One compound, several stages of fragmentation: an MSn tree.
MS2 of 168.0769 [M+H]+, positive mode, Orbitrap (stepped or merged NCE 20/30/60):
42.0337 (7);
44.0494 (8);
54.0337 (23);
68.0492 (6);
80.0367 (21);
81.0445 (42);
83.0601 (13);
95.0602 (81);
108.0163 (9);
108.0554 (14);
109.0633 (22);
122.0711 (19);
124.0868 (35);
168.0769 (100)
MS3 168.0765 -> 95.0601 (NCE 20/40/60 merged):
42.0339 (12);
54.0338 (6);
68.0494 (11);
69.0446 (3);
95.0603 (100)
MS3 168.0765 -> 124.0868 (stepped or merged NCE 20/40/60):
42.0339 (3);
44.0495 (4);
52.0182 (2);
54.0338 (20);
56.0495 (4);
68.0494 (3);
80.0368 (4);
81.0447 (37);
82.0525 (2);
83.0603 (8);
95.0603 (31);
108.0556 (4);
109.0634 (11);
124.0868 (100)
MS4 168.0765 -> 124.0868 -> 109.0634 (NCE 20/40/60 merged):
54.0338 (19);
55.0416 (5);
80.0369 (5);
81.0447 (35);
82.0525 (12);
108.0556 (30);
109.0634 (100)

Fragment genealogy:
C7H10N3O2+ -(CO2)-> C6H10N3+ -(CH3)-> C5H7N3+
formula	C7H9N3O2
smiles	c1cnc(N(C)CC(=O)O)cn1
